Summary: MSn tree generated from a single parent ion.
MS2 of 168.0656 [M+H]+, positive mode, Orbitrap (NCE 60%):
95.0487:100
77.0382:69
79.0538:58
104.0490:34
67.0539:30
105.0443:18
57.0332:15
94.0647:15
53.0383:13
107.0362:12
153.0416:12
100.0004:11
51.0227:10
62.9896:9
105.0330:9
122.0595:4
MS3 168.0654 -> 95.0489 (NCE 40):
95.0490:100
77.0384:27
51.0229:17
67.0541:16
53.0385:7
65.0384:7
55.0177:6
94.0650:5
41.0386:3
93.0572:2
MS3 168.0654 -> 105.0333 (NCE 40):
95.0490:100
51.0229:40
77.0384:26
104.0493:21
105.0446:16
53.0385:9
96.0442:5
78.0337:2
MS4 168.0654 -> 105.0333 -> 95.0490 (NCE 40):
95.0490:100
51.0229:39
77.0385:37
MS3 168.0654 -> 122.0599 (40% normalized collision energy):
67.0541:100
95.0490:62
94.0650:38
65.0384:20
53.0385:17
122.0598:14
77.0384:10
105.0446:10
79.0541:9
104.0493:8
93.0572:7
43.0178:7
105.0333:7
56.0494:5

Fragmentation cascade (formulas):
C8H10NO3+ -(CH5NO2)-> C7H5O+
C8H10NO3+ -(CH2O2)-> C7H8NO+
Formula: C8H9NO3
Smiles: CCc1cc(C(=O)O)cc(=O)[nH]1
